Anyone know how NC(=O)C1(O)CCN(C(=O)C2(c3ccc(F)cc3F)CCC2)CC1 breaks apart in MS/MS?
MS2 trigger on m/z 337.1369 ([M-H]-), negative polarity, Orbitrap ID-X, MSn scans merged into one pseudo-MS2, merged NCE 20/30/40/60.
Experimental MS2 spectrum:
ProductMz	I
41.9983	5.2
114.0350	14.0
125.0718	7.0
134.0413	9.8
142.0300	18.3
162.0361	100.0
190.0675	35.4
337.1369	25.5
